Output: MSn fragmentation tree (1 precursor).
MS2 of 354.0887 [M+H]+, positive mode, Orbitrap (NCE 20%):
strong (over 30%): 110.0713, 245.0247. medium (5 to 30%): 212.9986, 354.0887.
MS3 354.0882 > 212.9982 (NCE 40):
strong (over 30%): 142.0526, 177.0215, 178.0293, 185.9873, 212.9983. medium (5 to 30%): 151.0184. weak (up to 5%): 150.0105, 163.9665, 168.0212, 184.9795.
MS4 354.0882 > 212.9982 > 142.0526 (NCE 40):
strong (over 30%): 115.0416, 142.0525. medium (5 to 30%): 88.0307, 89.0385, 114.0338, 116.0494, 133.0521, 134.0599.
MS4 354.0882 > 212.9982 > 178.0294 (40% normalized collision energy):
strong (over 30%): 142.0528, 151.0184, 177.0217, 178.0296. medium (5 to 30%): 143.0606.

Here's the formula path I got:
C15H18Cl2N5O+ -(C6H11N3O)-> C9H7Cl2N2+ -(Cl2H)-> C9H6N2+
C15H18Cl2N5O+ -(C6H11N3O)-> C9H7Cl2N2+ -(Cl)-> C9H7ClN2+
formula	C15H17Cl2N5O
smiles	COC1CC(c2nnc3n2CCC3)N(c2ncc(Cl)cc2Cl)C1
